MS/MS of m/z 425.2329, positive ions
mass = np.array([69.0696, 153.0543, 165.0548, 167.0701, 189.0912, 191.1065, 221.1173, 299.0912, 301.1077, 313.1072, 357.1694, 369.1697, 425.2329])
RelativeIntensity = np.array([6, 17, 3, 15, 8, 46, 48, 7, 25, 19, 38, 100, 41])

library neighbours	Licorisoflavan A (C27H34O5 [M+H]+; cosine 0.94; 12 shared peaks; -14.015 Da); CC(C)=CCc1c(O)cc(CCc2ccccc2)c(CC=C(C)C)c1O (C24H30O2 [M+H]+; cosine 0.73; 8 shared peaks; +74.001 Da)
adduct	[M+H]+
formula	C26H32O5
diagnostic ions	69.0696 = prenyl cation
np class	Shikimates and Phenylpropanoids; Isoflavonoids
smiles	Oc1cc2c(c(OC)c1CC=C(C)C)CC(c1ccc(O)c(CC=C(C)C)c1O)CO2
name	Licoricidin
main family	Fabaceae
instrument	Orbitrap ID-X
collision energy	NCE 15
